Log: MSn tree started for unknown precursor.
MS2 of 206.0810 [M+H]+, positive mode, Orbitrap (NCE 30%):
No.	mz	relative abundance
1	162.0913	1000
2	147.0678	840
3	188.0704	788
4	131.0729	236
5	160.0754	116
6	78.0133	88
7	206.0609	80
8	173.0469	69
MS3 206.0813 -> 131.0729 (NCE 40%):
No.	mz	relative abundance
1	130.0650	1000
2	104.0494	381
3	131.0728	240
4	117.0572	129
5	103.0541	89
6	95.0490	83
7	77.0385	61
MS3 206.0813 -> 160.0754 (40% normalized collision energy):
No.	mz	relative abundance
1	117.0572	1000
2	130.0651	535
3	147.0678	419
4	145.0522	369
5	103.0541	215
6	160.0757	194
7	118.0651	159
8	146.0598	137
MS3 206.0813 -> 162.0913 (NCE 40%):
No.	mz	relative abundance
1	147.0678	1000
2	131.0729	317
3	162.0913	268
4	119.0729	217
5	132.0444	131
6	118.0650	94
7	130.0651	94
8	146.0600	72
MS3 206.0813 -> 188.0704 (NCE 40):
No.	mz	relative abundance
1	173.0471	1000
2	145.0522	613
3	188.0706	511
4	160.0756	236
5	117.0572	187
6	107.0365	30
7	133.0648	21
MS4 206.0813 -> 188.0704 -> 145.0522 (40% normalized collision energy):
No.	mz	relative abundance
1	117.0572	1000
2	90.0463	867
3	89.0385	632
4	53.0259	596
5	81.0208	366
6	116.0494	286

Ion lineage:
C11H12NO3+ -(C2H3O3)-> C9H9N+
C11H12NO3+ -(CH2O2)-> C10H10NO+
C11H12NO3+ -(CO2)-> C10H12NO+
C11H12NO3+ -(H2O)-> C11H10NO2+ -(C2H3O)-> C9H7NO+
{"formula": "C11H11NO3", "smiles": "COc1ccc2[nH]c(C)c(C(=O)O)c2c1"}
